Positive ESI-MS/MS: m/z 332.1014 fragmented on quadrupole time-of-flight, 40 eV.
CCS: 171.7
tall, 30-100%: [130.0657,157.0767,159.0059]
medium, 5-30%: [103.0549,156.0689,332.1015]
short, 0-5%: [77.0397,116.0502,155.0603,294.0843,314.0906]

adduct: [M+H]+
formula: C17H12F3N3O
name: 2,4,6-trifluoro-N-{[2-(1H-imidazol-1-yl)phenyl]methyl}benzamide
smiles: O=C(NCc1ccccc1-n1ccnc1)c1c(F)cc(F)cc1F
